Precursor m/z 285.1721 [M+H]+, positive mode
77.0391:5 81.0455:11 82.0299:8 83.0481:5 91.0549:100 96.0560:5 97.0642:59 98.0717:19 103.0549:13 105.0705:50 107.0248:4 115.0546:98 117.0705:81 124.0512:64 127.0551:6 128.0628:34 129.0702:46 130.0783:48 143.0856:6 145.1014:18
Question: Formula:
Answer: C16H20N4O
Question: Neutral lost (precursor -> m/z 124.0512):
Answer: C11H15N
Question: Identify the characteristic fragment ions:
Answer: 91.0549 = benzyl/tropylium
Question: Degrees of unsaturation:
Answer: 9
Question: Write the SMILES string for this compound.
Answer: Cn1ncc(C(=O)NCC2CCCc3ccccc32)c1N
Question: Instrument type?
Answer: Bruker timsTOF Pro 2
Question: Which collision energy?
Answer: 60 eV
Question: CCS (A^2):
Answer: 171.3
